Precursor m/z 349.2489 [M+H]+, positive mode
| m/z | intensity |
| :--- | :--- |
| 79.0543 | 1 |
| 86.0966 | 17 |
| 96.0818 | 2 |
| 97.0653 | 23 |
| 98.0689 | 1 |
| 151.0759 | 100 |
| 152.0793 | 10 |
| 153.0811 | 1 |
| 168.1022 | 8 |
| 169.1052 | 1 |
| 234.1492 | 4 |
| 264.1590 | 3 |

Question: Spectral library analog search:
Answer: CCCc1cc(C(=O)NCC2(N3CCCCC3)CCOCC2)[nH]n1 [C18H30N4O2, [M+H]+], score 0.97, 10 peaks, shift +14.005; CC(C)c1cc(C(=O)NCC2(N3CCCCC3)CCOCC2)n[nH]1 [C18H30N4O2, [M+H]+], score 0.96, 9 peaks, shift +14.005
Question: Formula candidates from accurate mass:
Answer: C20H32N2O3 (+0.9 ppm), C19H37ClO3 (-4.3 ppm), C20H35ClF2 (+6.0 ppm), C18H29FN6 (-6.2 ppm); 16 CHNOPSFCl formulas within 10 ppm
Question: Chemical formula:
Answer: C20H32N2O3
Question: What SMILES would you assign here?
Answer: CCc1cc(C(=O)NCC2(N3CCCCC3)CCOCC2)oc1CC
Question: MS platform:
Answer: Bruker timsTOF Pro 2
Question: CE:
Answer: 40 eV
Question: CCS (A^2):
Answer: 190.9
